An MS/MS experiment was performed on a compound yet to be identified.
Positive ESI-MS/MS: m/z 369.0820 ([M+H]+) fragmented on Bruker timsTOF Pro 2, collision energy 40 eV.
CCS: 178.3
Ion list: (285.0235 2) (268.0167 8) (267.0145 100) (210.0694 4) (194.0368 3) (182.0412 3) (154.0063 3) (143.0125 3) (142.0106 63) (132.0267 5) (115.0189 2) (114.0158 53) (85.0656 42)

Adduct [M+H]+ -> M = 369.0820 - 1.0073 = 368.0747 Da
Searched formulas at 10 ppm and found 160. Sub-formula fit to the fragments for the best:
C9H15F2N8O2PS +0.8 ppm, 100%
C18H13FN4O2S +1.1 ppm, 100%
C17H15ClF2N2O3 +2.2 ppm, 100%
C18H13FN4O2S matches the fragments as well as C17H15ClF2N2O3; still, the formula is C17H15ClF2N2O3 (+2.2 ppm, RDBE 10).
Assigned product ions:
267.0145 C12H6ClF2N2O+, loss of C5H10O2
142.0106 C6H2F2NO+, loss of C11H14ClNO2
114.0158 C5H2F2N+, loss of C12H14ClNO3
85.0656 C5H9O+, loss of C12H7ClF2N2O2
Observed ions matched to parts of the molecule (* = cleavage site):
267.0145 *c1ccc(Cl)cc1NC(=O)c1ncc(F)cc1F
142.0106 *C(=O)c1ncc(F)cc1F
114.0158 *c1ncc(F)cc1F
85.0656 *CC1CCCO1
Identified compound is N-{5-chloro-2-[(oxolan-2-yl)methoxy]phenyl}-3,5-difluoropyridine-2-carboxamide; C17H15ClF2N2O3; O=C(Nc1cc(Cl)ccc1OCC1CCCO1)c1ncc(F)cc1F
